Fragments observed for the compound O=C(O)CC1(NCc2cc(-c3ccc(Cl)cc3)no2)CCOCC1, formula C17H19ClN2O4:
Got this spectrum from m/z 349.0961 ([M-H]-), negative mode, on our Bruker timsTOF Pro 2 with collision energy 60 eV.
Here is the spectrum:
95.025, 0.080 = C4H3N2O- / 97.064, 0.126 = C6H9O- / 110.062, 0.082 = C6H8NO- / 111.001, 0.230 = C6H4Cl- / 122.062, 0.098 = C7H8NO- / 142.038, 0.067 / 143.038, 1.000 / 144.045, 0.078 = C9H6NO- / 152.072, 0.058 = C8H10NO2- / 164.037, 0.060 = C8H6NO3- / 170.045, 0.055 / 170.049, 0.241 = C10H6N2O- / 170.082, 0.118 = C8H12NO3- / 178.006, 0.240 = C9H5ClNO- / 204.023, 0.121 = C11H7ClNO-
Collision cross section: 186.2
